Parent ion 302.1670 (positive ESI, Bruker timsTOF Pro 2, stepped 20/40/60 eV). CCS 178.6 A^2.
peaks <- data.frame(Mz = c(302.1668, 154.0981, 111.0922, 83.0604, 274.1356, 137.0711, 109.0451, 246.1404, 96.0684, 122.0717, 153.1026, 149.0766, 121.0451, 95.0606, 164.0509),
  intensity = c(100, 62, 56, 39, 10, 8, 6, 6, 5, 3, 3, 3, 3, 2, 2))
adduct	[M+H]+
formula	C17H20FN3O
fragments	274.1356 C15H17FN3O+, 154.0981 C7H12N3O+, 137.0711 C7H9N2O+, 111.0922 C6H11N2+, 83.0604 C4H7N2+
diagnostic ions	109.0451 = fluorobenzyl
smiles	Fc1cccc(C2(NC(=O)c3cc(CC)nn3C)CCC2)c1
